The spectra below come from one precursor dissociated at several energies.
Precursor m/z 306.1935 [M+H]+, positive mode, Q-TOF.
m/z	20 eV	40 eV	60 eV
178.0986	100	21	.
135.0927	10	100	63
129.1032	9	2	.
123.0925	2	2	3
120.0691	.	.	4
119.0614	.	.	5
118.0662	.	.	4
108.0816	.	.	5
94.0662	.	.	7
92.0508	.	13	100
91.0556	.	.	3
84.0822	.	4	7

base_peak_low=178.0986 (C9H12N3O+); base_peak_high=92.0508 (C6H6N+)
- What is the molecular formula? C15H23N5O2
- Which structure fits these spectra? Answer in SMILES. CN(C)c1ncccc1CNC(=O)NC1CCCCNC1=O
